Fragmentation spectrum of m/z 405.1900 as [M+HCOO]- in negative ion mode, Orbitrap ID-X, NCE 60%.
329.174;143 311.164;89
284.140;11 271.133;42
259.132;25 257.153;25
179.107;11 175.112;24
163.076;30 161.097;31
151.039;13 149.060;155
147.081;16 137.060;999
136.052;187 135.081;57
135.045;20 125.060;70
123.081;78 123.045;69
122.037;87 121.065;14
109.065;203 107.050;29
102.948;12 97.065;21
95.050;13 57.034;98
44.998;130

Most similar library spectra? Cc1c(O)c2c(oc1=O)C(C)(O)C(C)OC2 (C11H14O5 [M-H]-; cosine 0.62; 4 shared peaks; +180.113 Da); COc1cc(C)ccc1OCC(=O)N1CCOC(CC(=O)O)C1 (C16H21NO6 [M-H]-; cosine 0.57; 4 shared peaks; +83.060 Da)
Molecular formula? C21H28O5
Resolved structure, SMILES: O=C(CO)C1(O)CCC2C3CCC4=CC(=O)CCC4(C)C3C(=O)CC21C
Compound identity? cortisone
Known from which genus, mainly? Homo
